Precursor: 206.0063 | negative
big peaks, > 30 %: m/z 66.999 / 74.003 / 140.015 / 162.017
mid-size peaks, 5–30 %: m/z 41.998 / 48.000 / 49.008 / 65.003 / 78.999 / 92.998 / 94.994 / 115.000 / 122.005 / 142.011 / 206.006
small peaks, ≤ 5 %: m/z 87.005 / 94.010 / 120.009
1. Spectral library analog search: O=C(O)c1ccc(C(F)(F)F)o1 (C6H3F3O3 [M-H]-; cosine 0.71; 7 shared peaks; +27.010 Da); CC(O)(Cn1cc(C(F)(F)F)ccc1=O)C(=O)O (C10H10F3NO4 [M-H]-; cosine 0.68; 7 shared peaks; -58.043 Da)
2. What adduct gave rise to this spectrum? [M-H]-
3. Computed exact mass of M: 207.0143
4. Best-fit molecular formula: C7H4F3NO3
5. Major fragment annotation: 162.017 C6H3F3NO-; 142.011 C6H2F2NO-; 140.015 C6H3FNO2-; 122.005 C6HFNO-; 120.009 C6H2NO2-; 74.003 C5N-; 41.998 CNO-
6. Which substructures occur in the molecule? carboxylic acid, pyridine, trifluoromethyl
7. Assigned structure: O=C(O)c1cc(C(F)(F)F)c[nH]c1=O
8. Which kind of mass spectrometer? Orbitrap ID-X, MSn scans merged into one pseudo-MS2
9. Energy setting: merged NCE 20/30/40/60
